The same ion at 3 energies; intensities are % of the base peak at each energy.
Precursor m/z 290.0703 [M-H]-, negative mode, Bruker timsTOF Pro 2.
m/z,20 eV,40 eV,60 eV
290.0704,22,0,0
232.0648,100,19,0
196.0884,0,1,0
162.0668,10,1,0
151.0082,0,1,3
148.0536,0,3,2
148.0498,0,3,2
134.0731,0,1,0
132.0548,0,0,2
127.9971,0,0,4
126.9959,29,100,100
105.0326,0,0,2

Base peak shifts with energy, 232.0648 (C12H11ClN3-) first, then 126.9959 (C6H4ClO-) at the top of the ramp.
FRAGMENTS	232.0648 C12H11ClN3-; 126.9959 C6H4ClO-
FORMULA	C14H14ClN3O2
NAME	2-(4-chlorophenoxy)-N-(3-cyclopropyl-1H-pyrazol-5-yl)acetamide
SMILES	O=C(COc1ccc(Cl)cc1)Nc1cc(C2CC2)n[nH]1
